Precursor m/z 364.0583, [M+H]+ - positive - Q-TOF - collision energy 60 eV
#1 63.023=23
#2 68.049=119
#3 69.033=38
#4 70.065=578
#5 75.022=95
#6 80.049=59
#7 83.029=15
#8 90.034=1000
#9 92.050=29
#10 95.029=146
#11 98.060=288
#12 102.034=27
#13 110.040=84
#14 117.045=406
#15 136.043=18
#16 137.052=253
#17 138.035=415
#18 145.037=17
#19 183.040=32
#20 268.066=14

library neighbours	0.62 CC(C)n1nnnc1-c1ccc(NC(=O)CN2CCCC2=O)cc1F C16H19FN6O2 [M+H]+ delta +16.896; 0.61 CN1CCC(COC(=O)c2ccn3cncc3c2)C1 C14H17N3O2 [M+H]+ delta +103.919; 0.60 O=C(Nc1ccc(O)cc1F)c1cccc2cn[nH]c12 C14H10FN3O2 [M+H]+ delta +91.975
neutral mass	363.0501
formula	C13H12F3N3O4S
smiles	CN1CCC(c2nc(-c3ccccc3OC(F)(F)F)no2)S1(=O)=O
name	2-methyl-5-{3-[2-(trifluoromethoxy)phenyl]-1,2,4-oxadiazol-5-yl}-1lambda6,2-thiazolidine-1,1-dione
